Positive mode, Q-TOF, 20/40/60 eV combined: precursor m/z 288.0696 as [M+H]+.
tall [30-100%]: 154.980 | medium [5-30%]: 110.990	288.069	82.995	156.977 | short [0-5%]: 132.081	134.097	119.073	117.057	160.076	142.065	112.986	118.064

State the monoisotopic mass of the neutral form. 287.0616
Predicted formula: C15H13NO3S
Which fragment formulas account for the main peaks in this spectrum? 154.980 C6H3O3S+; 134.097 C9H12N+; 132.081 C9H10N+; 110.990 C5H3OS+; 82.995 C4H3S+
What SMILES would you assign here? c1ccc2c(c1C)N(C(=O)c1ccc(C(=O)O)s1)CC2
